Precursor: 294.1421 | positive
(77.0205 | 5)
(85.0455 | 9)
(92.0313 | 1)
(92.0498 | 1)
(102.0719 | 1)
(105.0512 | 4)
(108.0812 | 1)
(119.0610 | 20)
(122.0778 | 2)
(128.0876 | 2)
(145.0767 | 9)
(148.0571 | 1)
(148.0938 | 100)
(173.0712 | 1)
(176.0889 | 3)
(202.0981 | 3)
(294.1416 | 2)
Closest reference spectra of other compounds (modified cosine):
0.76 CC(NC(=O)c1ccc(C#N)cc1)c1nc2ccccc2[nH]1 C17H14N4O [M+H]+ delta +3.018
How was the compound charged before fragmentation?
[M+H]+
Molecular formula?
C15H17F2N3O
Which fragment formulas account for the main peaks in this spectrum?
148.0938 C7H12F2N+, 85.0455 C5H6F+, 77.0205 C3H3F2+
Determine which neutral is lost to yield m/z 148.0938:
C8H6N2O
How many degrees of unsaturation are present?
8
Molecular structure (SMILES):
CC(C(=O)N1CC(CC(F)F)C1)n1cnc2ccccc21
Instrument:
Bruker timsTOF Pro 2
Collision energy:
40 eV
Collision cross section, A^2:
169.3
